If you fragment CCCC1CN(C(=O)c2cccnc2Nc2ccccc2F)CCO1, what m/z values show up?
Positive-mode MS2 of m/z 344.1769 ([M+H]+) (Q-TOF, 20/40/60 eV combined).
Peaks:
strong (>30%): 215.0629 [C12H8FN2O+] 344.1781 [C19H23FN3O2+]
medium (5-30%): 167.0615 140.0503
weak (<5%): 195.0563 186.0596 [C11H7FN2+] 187.0672 [C11H8FN2+] 130.1232 [C7H16NO+]
